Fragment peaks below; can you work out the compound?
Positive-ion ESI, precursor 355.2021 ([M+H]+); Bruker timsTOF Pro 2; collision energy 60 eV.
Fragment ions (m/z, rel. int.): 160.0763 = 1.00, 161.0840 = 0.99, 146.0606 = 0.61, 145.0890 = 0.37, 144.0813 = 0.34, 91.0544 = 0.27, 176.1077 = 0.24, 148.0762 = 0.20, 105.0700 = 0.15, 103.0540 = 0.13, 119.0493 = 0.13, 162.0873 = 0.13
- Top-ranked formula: C21H26N2O3
- Connectivity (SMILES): c1cc(COC)ccc1CNC(=O)CNc1c(OC)ccc2c1CCC2
